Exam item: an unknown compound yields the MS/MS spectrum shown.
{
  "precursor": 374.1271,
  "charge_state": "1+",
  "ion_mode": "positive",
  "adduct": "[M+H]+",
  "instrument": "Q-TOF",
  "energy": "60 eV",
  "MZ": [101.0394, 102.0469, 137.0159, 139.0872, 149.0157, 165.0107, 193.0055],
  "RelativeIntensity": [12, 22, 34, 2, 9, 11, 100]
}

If [M+H]+ is correct, the neutral compound is 374.1271 - 1.0073 = 373.1198 Da.
103 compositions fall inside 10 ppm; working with C19H20ClN3O3 (+1.4 ppm; RDBE 11).
Can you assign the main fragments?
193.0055 C10H6ClO2+, loss of C9H15N3O
165.0107 C9H6ClO+, loss of C10H15N3O2
149.0157 C9H6Cl+, loss of C10H15N3O3
137.0159 C8H6Cl+, loss of C11H15N3O3
102.0469 C8H6+, loss of C11H15ClN3O3
101.0394 C8H5+, loss of C11H16ClN3O3
Substructures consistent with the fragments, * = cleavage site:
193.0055 *C(=O)c1oc2ccc(Cl)cc2c1C
165.0107 *c1oc2ccc(Cl)cc2c1C
Thus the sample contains 4-(5-chloro-3-methyl-1-benzofuran-2-carbonyl)-3-(3,5-dimethyl-1H-pyrazol-4-yl)morpholine (C19H20ClN3O3), drawn as Cc1n[nH]c(C)c1C1COCCN1C(=O)c1oc2ccc(Cl)cc2c1C.
